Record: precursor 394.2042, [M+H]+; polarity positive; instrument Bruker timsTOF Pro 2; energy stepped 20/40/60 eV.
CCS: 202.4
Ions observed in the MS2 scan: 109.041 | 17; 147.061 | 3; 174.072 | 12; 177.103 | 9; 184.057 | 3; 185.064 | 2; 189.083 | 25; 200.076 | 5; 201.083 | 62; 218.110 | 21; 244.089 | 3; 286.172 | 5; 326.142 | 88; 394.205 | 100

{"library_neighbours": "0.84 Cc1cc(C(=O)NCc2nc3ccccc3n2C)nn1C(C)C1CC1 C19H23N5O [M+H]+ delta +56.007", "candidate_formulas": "C22H24FN5O (+1.1 ppm), C25H23N5 (+4.0 ppm), C17H33ClN3O3P (+5.4 ppm), C14H25F2N7O4 (+8.4 ppm), C19H28ClN5O2 (+9.6 ppm); 65 CHNOPSFCl formulas within 10 ppm", "formula": "C22H24FN5O", "smiles": "Cc1cc(C(=O)N2CCc3c(ncn3-c3ccc(F)cc3)C2)nn1C(C)C1CC1"}
